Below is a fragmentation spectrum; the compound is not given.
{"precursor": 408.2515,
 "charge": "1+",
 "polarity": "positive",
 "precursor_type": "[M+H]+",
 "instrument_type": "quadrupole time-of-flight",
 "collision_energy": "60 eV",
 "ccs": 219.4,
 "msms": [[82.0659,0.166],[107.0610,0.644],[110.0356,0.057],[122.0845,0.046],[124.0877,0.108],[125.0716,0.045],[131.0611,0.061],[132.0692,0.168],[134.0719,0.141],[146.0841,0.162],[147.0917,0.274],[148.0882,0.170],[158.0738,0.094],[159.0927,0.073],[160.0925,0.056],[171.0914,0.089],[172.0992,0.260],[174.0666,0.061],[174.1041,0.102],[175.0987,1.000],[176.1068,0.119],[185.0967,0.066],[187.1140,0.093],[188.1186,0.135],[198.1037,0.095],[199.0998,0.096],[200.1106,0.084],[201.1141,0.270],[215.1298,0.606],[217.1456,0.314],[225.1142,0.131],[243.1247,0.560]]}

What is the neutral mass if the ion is [M+H]+? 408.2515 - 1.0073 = 407.2442 Da.
The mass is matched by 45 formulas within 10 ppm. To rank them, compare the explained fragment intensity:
C22H29N7O +2.1 ppm, 98%
C19H33N7OS -6.2 ppm, 98%
C19H30FN7O2 -0.7 ppm, 97%
Fragment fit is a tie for C22H29N7O and C19H33N7OS. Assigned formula C22H29N7O (+2.1 ppm, RDBE 12).
Which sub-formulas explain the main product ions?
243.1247 C13H15N4O+, loss of C9H15N3
217.1456 C12H17N4+, loss of C10H13N3O
215.1298 C12H15N4+, loss of C10H15N3O
201.1141 C11H13N4+, loss of C11H17N3O
175.0987 C9H11N4+, loss of C13H19N3O
148.0882 C8H10N3+, loss of C14H20N4O
147.0917 C9H11N2+, loss of C13H19N5O
132.0692 C8H8N2+, loss of C14H22N5O
107.0610 C6H7N2+, loss of C16H23N5O
Cleaved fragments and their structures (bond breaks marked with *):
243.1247 *C(=O)c1cn(-c2nc(C)cc(C)n2)nc1C(C)C
217.1456 *c1cn(-c2nc(C)cc(C)n2)nc1C(C)C
215.1298 *c1cn(-c2nc(C)cc(C)n2)nc1C(C)C
175.0987 *c1cn(-c2nc(C)cc(C)n2)nc1*
Top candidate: N-(5-cyclohexyl-1H-pyrazol-3-yl)-1-(4,6-dimethylpyrimidin-2-yl)-3-(propan-2-yl)-1H-pyrazole-4-carboxamide, C22H29N7O, SMILES Cc1cc(C)nc(-n2cc(C(=O)Nc3cc(C4CCCCC4)[nH]n3)c(C(C)C)n2)n1
